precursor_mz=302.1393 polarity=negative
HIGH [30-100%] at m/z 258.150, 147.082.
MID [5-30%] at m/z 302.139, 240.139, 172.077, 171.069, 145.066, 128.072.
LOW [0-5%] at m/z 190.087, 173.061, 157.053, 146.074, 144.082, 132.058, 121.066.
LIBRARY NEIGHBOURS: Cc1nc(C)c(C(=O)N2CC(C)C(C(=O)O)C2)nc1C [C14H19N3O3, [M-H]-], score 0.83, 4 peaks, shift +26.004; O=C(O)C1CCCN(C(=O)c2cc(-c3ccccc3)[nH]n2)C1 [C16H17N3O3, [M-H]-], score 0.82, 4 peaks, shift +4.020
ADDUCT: [M-H]-
FORMULA: C17H21NO4
PRECURSOR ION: C17H20NO4-
SMILES: C1(C(=O)O)CCCN(C(=O)C2Cc3cc(C)c(C)cc3O2)C1
INSTRUMENT: Orbitrap ID-X, MSn scans merged into one pseudo-MS2
COLLISION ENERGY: stepped or merged NCE 20/30/40/60
